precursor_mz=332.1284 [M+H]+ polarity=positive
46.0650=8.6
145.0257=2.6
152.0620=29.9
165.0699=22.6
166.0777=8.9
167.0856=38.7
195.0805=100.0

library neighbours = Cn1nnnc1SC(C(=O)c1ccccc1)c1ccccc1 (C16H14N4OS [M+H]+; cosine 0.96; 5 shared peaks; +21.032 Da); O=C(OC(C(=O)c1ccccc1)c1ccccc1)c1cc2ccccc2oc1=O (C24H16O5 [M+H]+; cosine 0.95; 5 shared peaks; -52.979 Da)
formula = C21H17NO3
fragments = 195.0805 C14H11O+, 167.0856 C13H11+, 152.0620 C12H8+
class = Benzenoids > Benzene and substituted derivatives > Benzoic acids and derivatives
smiles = CC(=CC(=O)Nc1ccccc1C(=O)O)c1ccc2ccccc2c1
instrument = Orbitrap ID-X
collision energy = merged NCE 15/20/60
